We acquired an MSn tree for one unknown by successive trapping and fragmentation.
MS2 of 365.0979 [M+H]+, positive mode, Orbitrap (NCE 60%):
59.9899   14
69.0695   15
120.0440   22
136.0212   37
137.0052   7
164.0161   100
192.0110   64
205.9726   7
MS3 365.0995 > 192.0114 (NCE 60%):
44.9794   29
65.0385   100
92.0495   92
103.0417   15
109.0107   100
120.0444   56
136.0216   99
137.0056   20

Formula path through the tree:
C17H21N2O3S2+ -(C8H15NOS)-> C9H6NO2S+
{"formula": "C17H20N2O3S2", "smiles": "CCOC(=O)c1c(-c2ccco2)csc1NC(=S)NC1CCCC1"}
